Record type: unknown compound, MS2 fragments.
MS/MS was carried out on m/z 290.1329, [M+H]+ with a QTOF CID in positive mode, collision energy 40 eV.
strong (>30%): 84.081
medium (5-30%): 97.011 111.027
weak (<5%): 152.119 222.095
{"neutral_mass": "289.1249", "precursor_ion": "C15H20N3OS+", "fragments": "111.027 C6H7S+; 97.011 C5H5S+; 84.081 C5H10N+", "formula": "C15H19N3OS", "name": "1-[3-(1H-pyrazol-1-yl)piperidin-1-yl]-3-(thiophen-3-yl)propan-1-one", "smiles": "c1ccn(C2CCCN(C(=O)CCc3ccsc3)C2)n1"}
